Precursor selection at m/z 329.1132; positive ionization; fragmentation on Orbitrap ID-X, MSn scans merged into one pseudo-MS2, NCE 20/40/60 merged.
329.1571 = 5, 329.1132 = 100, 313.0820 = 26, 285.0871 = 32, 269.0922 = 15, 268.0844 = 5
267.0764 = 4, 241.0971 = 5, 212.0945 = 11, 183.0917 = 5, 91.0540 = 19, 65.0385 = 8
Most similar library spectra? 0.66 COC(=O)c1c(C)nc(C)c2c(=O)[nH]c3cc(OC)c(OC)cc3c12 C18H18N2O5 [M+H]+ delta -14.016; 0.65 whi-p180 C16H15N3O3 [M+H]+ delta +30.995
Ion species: [M+H]+
Formula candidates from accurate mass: C17H16N2O5 (0.0 ppm), C14H20ClF3O3 (+1.9 ppm), C12H19F3N2O3S (-2.8 ppm); 34 CHNOPSFCl formulas within 5 ppm
What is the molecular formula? C17H16N2O5
How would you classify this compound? Naphthyridines
Assigned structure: COc1cc2nc(O)c3c(C)nc(C)c(C(=O)O)c3c2cc1OC
